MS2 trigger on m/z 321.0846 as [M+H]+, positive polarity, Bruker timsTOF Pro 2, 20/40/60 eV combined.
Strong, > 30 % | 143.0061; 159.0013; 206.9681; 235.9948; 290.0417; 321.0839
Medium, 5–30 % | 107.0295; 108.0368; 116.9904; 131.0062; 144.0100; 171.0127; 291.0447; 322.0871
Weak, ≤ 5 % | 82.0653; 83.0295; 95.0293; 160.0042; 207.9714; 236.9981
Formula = C13H18ClFN2O2S
Smiles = CNC1CCN(S(=O)(=O)c2cc(C)c(F)cc2Cl)CC1
